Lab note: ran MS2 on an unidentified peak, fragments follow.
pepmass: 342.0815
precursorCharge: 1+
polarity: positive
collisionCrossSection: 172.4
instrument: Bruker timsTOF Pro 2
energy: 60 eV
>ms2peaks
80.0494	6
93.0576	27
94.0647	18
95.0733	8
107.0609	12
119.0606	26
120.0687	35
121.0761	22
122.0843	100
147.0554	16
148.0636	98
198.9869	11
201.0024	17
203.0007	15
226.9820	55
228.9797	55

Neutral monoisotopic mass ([M+H]+): 342.0815 - 1.0073 = 341.0742 Da
The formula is C14H20BrN3O2 (+1.0 ppm, RDBE 6).
With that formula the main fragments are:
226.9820 C8H8BrN2O+, loss of C6H13NO
148.0636 C8H8N2O+, loss of C6H13BrNO
122.0843 C7H10N2+, loss of C7H11BrNO2
121.0761 C7H9N2+, loss of C7H12BrNO2
120.0687 C7H8N2+, loss of C7H13BrNO2
119.0606 C7H7N2+, loss of C7H14BrNO2
93.0576 C6H7N+, loss of C8H14BrN2O2
Give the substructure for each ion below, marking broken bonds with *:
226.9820 *C(=O)Nc1cnc(C)c(Br)c1C
148.0636 *C(=O)Nc1cnc(C)c(*)c1C
122.0843 *Nc1cnc(C)c(*)c1C
121.0761 *Nc1cnc(C)c(*)c1C
In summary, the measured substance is Cc1ncc(NC(=O)NC2(C)CCCOC2)c(C)c1Br, of composition C14H20BrN3O2.
